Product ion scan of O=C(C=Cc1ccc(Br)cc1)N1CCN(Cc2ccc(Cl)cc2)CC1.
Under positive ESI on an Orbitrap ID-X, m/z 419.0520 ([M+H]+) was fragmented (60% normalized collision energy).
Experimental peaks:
**dominant [30-100%]** 102.0464 [C8H6+] 125.0153 [C7H6Cl+] 180.9650 [C8H6Br+] 208.9599 [C9H6BrO+]
**intermediate [5-30%]** 130.0414
**minor [0-5%]** 85.0760 [C4H9N2+] 89.0386 [C7H5+] 211.1000 [C11H16ClN2+]
